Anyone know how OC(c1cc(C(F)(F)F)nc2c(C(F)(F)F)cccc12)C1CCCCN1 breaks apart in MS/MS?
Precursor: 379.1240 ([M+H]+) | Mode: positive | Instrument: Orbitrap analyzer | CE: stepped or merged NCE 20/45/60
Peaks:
82.0647 ... 13%, 83.0726 ... 9%, 84.0804 ... 11%, 271.1035 ... 6%, 321.1004 ... 7%
333.0818 ... 8%, 361.1130 ... 28%, 379.1235 ... 100%
